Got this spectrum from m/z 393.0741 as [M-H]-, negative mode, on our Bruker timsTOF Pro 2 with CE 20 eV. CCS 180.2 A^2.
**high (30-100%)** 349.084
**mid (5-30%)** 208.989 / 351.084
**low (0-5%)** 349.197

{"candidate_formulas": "C15H17F3N2O5S (+0.9 ppm), C15H18ClF3N4OS (-7.2 ppm), C10H15ClF4N6O4 (+8.7 ppm), C13H19N2O10P (+9.2 ppm); 213 CHNOPSFCl formulas within 10 ppm", "formula": "C15H17F3N2O5S", "fragments": "349.084 C14H16F3N2O3S-, 208.989 C7H4F3O2S-", "groups": "carboxylic acid; lactam; sulfonamide; benzene ring; piperazine; trifluoromethyl", "smiles": "CC(C)N1CCN(S(=O)(=O)c2ccc(C(=O)O)c(C(F)(F)F)c2)CC1=O", "name": "4-{[3-oxo-4-(propan-2-yl)piperazin-1-yl]sulfonyl}-2-(trifluoromethyl)benzoic acid"}
